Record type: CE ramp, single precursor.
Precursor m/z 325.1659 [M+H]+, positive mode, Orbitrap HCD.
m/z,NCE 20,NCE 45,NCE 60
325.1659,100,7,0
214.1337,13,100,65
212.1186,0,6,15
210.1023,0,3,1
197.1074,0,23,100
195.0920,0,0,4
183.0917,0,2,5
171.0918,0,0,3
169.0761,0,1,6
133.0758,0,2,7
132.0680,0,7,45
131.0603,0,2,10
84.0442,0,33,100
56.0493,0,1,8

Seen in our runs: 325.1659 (C18H21N4O2+) tops the low-energy scan, 197.1074 (C13H13N2+) tops the high-energy scan.
Fragmentation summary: 214.1337 C13H16N3+, 212.1186 C13H14N3+, 197.1074 C13H13N2+, 132.0680 C8H8N2+, 84.0442 C4H6NO+. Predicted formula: C18H20N4O2. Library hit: 5-[4-(1,8-naphthyridin-2-yl)piperidine-1-carbonyl]pyrrolidin-2-one. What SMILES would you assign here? C1CC(c2ccc3cccnc3n2)CCN1C(=O)C1CCC(=O)N1.
